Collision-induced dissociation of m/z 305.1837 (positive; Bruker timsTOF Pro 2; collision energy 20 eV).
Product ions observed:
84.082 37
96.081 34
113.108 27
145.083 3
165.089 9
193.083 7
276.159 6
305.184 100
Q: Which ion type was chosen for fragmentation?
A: [M+H]+
Q: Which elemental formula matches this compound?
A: C15H23F3N2O
Q: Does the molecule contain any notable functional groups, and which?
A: amide, primary amine, trifluoromethyl
Q: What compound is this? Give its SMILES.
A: C1CC(C(F)(F)F)CCC1CC(=O)NC1CC2(C1)CC2N
